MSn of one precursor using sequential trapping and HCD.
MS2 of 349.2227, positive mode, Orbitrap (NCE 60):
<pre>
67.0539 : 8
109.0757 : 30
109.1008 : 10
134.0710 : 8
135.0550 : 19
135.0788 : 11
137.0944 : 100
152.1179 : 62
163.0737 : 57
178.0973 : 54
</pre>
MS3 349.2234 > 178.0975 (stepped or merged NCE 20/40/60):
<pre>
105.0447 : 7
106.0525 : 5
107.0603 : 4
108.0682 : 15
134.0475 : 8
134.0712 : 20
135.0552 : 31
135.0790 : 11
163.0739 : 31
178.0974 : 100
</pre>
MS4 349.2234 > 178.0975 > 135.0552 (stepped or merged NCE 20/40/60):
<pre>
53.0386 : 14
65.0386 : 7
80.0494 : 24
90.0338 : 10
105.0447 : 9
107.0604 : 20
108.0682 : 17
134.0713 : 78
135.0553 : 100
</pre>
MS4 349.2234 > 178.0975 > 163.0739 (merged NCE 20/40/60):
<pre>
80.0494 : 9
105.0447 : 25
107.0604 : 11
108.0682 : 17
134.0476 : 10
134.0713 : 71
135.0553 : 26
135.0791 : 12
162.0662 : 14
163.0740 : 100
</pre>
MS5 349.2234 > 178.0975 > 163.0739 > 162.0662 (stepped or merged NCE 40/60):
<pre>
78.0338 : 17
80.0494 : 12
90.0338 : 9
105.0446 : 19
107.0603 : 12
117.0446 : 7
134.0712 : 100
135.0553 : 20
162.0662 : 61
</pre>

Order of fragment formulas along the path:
C18H29N4O3+ -(C9H17NO2)-> C9H12N3O+ -(C2H5N)-> C7H7N2O+
C18H29N4O3+ -(C9H17NO2)-> C9H12N3O+ -(CH3)-> C8H9N3O+ -(H)-> C8H8N3O+
adduct: [M+H]+
formula: C18H28N4O3
smiles: Cc1ccc(NC(=O)NC(C)C2CC(C(=O)O)C2(C)C)c(N(C)C)n1
